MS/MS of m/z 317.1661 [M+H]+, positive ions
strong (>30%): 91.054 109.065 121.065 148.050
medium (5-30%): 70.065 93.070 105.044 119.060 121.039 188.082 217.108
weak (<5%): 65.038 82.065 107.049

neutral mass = 316.1587
formula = C18H21FN2O2
fragments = 121.065 C8H9O+, 109.065 C7H9O+, 107.049 C7H7O+, 93.070 C7H9+, 91.054 C7H7+, 82.065 C5H8N+, 70.065 C4H8N+, 65.038 C5H5+
smiles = COc1ccccc1CN1CCC(COc2ccc(F)cn2)C1
instrument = Orbitrap ID-X
collision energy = 60% (normalized)
